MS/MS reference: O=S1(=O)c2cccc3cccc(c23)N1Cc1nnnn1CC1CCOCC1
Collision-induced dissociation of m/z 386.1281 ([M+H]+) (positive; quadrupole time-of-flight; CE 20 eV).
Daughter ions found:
**Low abundance** 81.071 [C6H9+]
**Less abundant** 218.028 [C11H8NO2S+] 288.055 [C12H10N5O2S+]
**Abundant** 99.081 [C6H11O+] 386.128 [C18H20N5O3S+]
